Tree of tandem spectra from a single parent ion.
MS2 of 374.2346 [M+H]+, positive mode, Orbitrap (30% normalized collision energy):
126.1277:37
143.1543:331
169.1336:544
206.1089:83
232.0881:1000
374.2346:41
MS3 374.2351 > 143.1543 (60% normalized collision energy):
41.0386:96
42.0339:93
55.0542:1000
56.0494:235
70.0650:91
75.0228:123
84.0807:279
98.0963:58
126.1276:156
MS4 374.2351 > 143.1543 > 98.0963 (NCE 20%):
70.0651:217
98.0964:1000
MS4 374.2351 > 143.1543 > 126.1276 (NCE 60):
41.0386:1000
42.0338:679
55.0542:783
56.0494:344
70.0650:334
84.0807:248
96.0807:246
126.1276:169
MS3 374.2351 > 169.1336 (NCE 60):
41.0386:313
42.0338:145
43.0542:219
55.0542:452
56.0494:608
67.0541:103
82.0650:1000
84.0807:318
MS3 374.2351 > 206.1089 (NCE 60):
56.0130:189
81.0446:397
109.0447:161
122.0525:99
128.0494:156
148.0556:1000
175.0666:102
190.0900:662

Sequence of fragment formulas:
C20H29FN5O+ -(C12H10FN3O)-> C8H19N2+ -(C2H7N)-> C6H12N+
C20H29FN5O+ -(C12H10FN3O)-> C8H19N2+ -(H3N)-> C8H16N+
C20H29FN5O+ -(C11H12FN3)-> C9H17N2O+
C20H29FN5O+ -(C9H16N2O)-> C11H13FN3+
formula	C20H28FN5O
smiles	N(CC1CCN(CCC)C1)C(=O)NCc1ccc(-n2ccnc2C)c(F)c1
